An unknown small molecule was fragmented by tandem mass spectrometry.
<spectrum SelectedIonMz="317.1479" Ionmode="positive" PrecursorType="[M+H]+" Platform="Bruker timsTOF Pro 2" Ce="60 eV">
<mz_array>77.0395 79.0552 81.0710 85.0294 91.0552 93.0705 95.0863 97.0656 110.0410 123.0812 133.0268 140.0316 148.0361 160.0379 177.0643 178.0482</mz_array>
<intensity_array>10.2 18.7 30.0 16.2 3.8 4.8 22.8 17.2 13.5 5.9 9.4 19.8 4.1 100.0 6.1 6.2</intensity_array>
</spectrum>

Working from [M+H]+: M = 317.1479 - 1.0073 = 316.1406 Da.
Taking C15H19F3N2O2 from the 42 candidates at 10 ppm (+2.4 ppm error, RDBE 6).
Observed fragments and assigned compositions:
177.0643 C7H8F3N2+, loss of C8H12O2
160.0379 C7H5F3N+, loss of C8H15NO2
148.0361 C6H5F3N+, loss of C9H15NO2
97.0656 C6H9O+, loss of C9H11F3N2O
95.0863 C7H11+, loss of C8H9F3N2O2
85.0294 C4H5O2+, loss of C11H15F3N2
81.0710 C6H9+, loss of C9H11F3N2O2
Top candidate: 3-(oxan-2-yl)-N-{[6-(trifluoromethyl)pyridin-2-yl]methyl}propanamide, C15H19F3N2O2, SMILES O=C(CCC1CCCCO1)NCc1cccc(C(F)(F)F)n1
